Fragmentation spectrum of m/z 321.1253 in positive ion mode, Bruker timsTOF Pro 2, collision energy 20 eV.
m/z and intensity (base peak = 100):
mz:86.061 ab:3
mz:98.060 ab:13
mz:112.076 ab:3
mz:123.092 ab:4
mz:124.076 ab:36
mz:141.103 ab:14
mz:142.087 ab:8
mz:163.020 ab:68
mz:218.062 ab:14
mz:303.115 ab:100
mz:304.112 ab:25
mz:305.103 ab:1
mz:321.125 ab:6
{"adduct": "[M+H]+", "formula": "C16H17FN2O4", "smiles": "C1(=O)CCCN1CC(O)CNC(=O)c1ccc(F)c2occc12"}
